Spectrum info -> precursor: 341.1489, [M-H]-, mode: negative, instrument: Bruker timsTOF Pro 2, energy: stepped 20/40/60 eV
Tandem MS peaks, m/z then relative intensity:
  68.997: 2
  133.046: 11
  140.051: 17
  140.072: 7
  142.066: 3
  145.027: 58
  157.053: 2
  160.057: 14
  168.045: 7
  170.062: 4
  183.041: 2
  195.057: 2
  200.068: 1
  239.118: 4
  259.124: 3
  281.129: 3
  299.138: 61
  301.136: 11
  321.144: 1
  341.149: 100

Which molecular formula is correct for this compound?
C17H21F3N2O2
Deduced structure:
CC(=O)NC(C(=O)NC1CC1c1ccccc1C(F)(F)F)C(C)C
